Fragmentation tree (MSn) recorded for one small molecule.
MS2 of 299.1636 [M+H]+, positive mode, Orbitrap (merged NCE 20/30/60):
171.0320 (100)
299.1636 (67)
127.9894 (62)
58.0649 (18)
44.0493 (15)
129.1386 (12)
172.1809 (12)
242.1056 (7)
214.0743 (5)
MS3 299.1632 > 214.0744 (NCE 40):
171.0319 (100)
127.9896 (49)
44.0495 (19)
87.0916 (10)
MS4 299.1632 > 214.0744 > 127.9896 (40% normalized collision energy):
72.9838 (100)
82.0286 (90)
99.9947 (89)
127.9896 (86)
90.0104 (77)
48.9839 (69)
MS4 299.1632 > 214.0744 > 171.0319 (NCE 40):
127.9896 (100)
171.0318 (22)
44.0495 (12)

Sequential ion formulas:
C14H24ClN4O+ -(C5H11N)-> C9H13ClN3O+ -(C4H10N2)-> C5H3ClNO+
C14H24ClN4O+ -(C5H11N)-> C9H13ClN3O+ -(C2H5N)-> C7H8ClN2O+
{"formula": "C14H23ClN4O", "smiles": "CN1CCN(CCNC(=O)c2cc(Cl)c[nH]2)CC1(C)C"}
